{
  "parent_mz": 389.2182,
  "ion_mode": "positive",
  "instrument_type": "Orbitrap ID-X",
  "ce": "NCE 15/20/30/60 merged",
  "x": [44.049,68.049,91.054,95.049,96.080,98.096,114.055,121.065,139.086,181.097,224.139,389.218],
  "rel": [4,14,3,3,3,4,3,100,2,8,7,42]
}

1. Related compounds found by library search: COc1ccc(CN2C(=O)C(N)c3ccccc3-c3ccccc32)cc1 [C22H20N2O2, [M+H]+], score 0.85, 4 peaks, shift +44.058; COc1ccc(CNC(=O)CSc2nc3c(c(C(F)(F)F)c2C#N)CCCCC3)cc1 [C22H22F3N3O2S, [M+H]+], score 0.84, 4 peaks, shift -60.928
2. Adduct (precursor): [M+H]+
3. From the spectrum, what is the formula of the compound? C20H28N4O4
4. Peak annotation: 181.097 C9H13N2O2+, 121.065 C8H9O+, 68.049 C4H6N+
5. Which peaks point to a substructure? 121.065 = methoxybenzyl; 91.054 = benzyl/tropylium
6. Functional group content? amide, methoxy, secondary amine, tertiary amine, carbamate, benzene ring, piperidine
7. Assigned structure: O=C1OC2CNCC2N1C1CCN(CC(=O)NCc2ccc(OC)cc2)CC1
